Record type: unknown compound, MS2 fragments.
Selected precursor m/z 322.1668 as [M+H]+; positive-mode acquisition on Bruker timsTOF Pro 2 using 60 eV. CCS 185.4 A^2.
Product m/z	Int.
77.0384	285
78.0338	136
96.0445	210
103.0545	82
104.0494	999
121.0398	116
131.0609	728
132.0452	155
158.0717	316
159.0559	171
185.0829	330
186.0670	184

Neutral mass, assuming [M+H]+: 322.1668 - 1.0073 = 321.1595 Da.
Formula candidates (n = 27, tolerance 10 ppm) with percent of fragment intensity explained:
C18H19N5O +1.8 ppm, 100%
C15H20FN5O2 -1.8 ppm, 100%
C16H24N3O2P -3.4 ppm, 91%
C17H24ClN3O -3.9 ppm, 86%
C15H23N5OS -8.7 ppm, 100%
Rather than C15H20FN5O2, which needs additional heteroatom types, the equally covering C18H19N5O is selected (+1.8 ppm, RDBE 12).
Identify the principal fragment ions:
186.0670 C10H8N3O+, loss of C8H12N2
185.0829 C10H9N4+, loss of C8H11NO
158.0717 C9H8N3+, loss of C9H12N2O
132.0452 C8H6NO+, loss of C10H14N4
131.0609 C8H7N2+, loss of C10H13N3O
121.0398 C6H5N2O+, loss of C12H15N3
104.0494 C7H6N+, loss of C11H14N4O
78.0338 C5H4N+, loss of C13H16N4O
77.0384 C6H5+, loss of C12H15N5O; phenyl
The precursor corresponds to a C18H19N5O species with structure Cc1cc(C(=O)N(c2cccnc2)C(C)C)ccc1-n1cncn1.
